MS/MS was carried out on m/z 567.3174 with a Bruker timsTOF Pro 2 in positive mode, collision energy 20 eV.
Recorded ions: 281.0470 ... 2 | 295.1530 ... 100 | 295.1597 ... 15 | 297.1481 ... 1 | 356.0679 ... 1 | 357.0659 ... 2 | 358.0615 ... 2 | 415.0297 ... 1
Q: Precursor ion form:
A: [2M+Na]+
Q: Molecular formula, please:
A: C15H20N4O
